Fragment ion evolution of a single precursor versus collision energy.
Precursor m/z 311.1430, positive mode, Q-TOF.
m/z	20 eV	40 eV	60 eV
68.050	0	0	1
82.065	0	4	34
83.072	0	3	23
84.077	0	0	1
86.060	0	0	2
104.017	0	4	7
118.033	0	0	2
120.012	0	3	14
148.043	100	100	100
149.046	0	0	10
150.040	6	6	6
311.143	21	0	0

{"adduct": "[M+H]+", "fragments": "148.043 C5H10NO2S+, 120.012 C3H6NO2S+, 83.072 C5H9N+, 82.065 C5H8N+", "formula": "C15H22N2O3S", "smiles": "CCN(C(=O)CN1CCS(=O)(=O)CC1)c1cccc(C)c1"}
